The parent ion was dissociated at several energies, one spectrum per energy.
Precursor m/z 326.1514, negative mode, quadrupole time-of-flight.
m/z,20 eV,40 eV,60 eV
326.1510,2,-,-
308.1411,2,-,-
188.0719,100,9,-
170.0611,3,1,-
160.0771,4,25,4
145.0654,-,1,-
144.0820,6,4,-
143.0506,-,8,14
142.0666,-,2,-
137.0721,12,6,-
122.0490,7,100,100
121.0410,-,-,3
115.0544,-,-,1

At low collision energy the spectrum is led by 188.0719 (C11H10NO2-); at high energy, 122.0490 (C6H6N2O-) takes over.
1. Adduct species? [M-H]-
2. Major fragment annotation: 188.0719 C11H10NO2-; 160.0771 C10H10NO-; 143.0506 C10H7O-; 137.0721 C7H9N2O-; 122.0490 C6H6N2O-
3. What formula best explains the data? C18H21N3O3
4. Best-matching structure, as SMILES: COc1ccc(NC(=O)NC2c3ccccc3CCC2O)c(C)n1
